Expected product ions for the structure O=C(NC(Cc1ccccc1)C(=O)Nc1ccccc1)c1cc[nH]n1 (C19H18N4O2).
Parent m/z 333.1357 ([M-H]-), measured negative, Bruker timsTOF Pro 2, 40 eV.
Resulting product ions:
large (> 30 %): 149.023, 110.036, 222.093, 92.051, 147.056 | medium (5–30 %): 94.017, 186.067, 103.055
Ion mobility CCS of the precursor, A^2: 182.4
